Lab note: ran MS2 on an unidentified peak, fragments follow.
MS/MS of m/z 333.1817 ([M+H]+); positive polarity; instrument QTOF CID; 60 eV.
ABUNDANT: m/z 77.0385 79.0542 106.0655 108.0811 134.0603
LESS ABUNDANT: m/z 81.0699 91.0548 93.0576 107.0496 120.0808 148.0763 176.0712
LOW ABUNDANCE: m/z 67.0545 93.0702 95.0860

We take [M+H]+, so the intact neutral weighs 333.1817 - 1.0073 = 332.1744 Da.
Note: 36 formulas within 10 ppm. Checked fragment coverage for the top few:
C11H24N8O2S +0.4 ppm, 98%
C18H24N2O4 +2.5 ppm, 100%
C16H21FN6O -5.0 ppm, 98%
C12H25N6O3P +5.6 ppm, 98%
C11H21FN8O3 +7.1 ppm, 98%
Taking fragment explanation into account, C18H24N2O4 ranks highest (+2.5 ppm; RDBE 8).
Annotated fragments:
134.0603 C8H8NO+, loss of C10H17NO3
108.0811 C7H10N+, loss of C11H15NO4
106.0655 C7H8N+, loss of C11H17NO4
79.0542 C6H7+, loss of C12H18N2O4
77.0385 C6H5+, loss of C12H20N2O4; phenyl
Cleavage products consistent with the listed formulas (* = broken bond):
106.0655 *Nc1cccc(*)c1C
79.0542 *C1(*)CCCCC1
Top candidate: 2-[1-(3-acetamido-2-methylbenzamido)cyclohexyl]acetic acid, C18H24N2O4, SMILES CC(=O)Nc1cccc(C(=O)NC2(CC(=O)O)CCCCC2)c1C
